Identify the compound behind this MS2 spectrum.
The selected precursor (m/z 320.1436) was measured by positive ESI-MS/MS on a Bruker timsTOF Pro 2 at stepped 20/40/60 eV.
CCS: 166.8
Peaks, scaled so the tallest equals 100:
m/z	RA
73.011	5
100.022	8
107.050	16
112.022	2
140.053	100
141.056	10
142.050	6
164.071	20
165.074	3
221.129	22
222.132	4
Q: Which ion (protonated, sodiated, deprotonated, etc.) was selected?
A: [M+H]+
Q: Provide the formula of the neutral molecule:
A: C16H21N3O2S
Q: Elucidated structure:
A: Cc1csc(C(C)(C)NCc2cccc(OCC(N)=O)c2)n1
Q: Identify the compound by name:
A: 2-[3-({[2-(4-methyl-1,3-thiazol-2-yl)propan-2-yl]amino}methyl)phenoxy]acetamide
